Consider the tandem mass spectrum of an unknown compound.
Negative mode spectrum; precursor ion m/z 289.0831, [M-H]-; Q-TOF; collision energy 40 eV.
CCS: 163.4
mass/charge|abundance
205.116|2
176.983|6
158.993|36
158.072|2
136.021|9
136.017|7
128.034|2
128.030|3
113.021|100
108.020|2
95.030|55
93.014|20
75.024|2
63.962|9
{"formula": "C12H16F2N2O2S", "smiles": "O=S(=O)(NCC1CCCCN1)c1cccc(F)c1F"}
